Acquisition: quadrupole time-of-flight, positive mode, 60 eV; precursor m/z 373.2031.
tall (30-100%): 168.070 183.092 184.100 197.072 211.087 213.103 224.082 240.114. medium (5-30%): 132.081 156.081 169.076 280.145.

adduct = [M+H]+
formula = C23H24N4O
smiles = CN(c1ccccc1)c1ccc(C(=O)N2CCC(Nc3ccccc3)C2)cn1
